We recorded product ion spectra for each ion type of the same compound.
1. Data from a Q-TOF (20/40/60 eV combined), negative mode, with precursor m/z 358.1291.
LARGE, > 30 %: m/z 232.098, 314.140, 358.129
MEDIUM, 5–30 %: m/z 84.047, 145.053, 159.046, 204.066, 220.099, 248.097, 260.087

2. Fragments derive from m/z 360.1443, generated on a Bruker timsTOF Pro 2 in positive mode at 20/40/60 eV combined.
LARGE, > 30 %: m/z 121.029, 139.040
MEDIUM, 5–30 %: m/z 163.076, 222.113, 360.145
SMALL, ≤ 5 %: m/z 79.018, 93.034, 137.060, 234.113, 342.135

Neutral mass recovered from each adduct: 359.1364 from 358.1291 as [M-H]-; 359.1370 from 360.1443 as [M+H]+.
formula	C19H21NO6
fragments	from the [M+H]+ precursor, 222.113 C12H16NO3+, 163.076 C10H11O2+, 139.040 C7H7O3+, 137.060 C8H9O2+, 121.029 C7H5O2+
smiles	COc1ccc2c(c1)OCC(C(=O)N(C)Cc1cc(C(=O)O)c(C)o1)C2
